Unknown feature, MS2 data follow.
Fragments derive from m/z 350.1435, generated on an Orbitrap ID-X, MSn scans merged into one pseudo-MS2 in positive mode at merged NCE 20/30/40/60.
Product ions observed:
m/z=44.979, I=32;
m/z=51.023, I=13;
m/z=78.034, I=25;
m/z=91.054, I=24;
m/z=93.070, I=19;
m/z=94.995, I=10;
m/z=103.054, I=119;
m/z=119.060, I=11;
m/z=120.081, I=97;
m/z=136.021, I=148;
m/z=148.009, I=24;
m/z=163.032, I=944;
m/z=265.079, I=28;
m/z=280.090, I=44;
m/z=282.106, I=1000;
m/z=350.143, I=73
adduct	[M+H]+
neutral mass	349.1361
precursor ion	C19H20N5S+
fragments	282.106 C16H16N3S+, 280.090 C16H14N3S+, 163.032 C8H7N2S+, 120.081 C8H10N+, 103.054 C8H7+
diagnostic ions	91.054 = benzyl/tropylium
formula	C19H19N5S
rdbe	13
smiles	Cc1nc(NCc2ccccc2Cn2ccnc2)c2c(C)csc2n1
